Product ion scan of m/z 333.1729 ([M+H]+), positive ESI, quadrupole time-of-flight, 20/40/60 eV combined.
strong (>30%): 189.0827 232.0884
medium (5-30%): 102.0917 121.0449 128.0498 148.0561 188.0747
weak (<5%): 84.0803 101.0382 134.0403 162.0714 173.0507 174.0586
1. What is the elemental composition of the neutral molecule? C17H21FN4O2
2. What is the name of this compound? N-[(3-fluorophenyl)(1-methyl-1H-imidazol-2-yl)methyl]-4-hydroxypiperidine-1-carboxamide
3. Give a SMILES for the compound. Cn1ccnc1C(NC(=O)N1CCC(O)CC1)c1cccc(F)c1
